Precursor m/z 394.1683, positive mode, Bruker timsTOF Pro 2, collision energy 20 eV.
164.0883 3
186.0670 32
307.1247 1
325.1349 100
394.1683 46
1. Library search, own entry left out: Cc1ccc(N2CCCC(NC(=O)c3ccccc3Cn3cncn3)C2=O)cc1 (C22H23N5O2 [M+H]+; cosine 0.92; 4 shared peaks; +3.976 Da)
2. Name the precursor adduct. [M+H]+
3. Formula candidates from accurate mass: C15H30F3NO3S2 (-2.3 ppm), C21H20FN5O2 (+2.3 ppm), C11H24N9O5P (-7.1 ppm), C13H28FNO11 (-9.2 ppm); 102 CHNOPSFCl formulas within 10 ppm
4. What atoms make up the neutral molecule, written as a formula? C21H20FN5O2
5. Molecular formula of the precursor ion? C21H21FN5O2+
6. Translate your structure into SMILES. c1(F)ccccc1N1CCCC(NC(=O)c2ccccc2Cn2cncn2)C1=O
